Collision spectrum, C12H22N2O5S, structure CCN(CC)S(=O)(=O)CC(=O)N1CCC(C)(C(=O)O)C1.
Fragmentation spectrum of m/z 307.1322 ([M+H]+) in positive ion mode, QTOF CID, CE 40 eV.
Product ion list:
74.097 17 C4H12N+
82.066 19 C5H8N+
84.081 77 C5H10N+
85.065 3 C5H9O+
96.081 6 C6H10N+
110.060 4 C6H8NO+
112.076 4 C6H10NO+
128.071 64 C6H10NO2+
141.055 7 C7H9O3+
142.087 100 C7H12NO2+
156.066 20 C7H10NO3+
164.038 39 C5H10NO3S+
170.082 21 C8H12NO3+
188.038 8 C7H10NO3S+
206.049 4 C7H12NO4S+
234.043 4 C8H12NO5S+
CCS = 168.8
